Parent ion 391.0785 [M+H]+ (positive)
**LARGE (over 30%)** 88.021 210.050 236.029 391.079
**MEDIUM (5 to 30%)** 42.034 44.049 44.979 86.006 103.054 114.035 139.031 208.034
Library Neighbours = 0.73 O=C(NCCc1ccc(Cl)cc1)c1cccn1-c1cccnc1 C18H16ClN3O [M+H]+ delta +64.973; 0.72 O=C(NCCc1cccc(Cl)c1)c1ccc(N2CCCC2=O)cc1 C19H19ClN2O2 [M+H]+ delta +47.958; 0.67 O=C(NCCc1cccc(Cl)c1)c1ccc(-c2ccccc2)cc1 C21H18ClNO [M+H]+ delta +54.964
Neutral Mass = 390.0717
Formula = C18H16ClFN4OS
Precursor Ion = C18H17ClFN4OS+
Fragments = 236.029 C10H7FN3OS+, 210.050 C9H9FN3S+, 208.034 C9H7FN3S+, 139.031 C8H8Cl+, 103.054 C8H7+, 44.049 C2H6N+, 42.034 C2H4N+
Smiles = N(CCc1ccc(Cl)cc1)C(=O)c1sc(Nc2ccc(F)cn2)nc1C
Instrument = Orbitrap ID-X, MSn scans merged into one pseudo-MS2
Collision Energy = NCE 20/40/45/60 merged
